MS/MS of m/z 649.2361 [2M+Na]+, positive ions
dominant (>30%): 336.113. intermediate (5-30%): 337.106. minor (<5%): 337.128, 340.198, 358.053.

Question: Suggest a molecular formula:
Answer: C17H16FN3O2
Question: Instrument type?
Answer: Bruker timsTOF Pro 2
Question: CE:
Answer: 20/40/60 eV combined
Question: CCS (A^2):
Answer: 252.3
